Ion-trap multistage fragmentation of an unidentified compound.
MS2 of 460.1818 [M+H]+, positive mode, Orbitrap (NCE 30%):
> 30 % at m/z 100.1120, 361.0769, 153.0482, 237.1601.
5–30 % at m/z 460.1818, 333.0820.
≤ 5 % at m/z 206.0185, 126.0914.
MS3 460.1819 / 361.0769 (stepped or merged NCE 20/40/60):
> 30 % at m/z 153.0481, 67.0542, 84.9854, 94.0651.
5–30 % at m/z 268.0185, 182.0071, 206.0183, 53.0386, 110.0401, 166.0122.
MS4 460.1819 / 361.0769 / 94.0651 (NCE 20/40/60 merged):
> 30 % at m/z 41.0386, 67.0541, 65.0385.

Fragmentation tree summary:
C22H27FN5O3S+, minus C6H13N gives C16H14FN4O3S+, minus C10H6FN3O3S gives C6H8N+
Q: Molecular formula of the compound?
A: C22H26FN5O3S
Q: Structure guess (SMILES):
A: CC1CCN(C(=O)C2CCCN(C(=O)c3nnc(C(=O)Nc4ccc(F)cc4)s3)C2)CC1
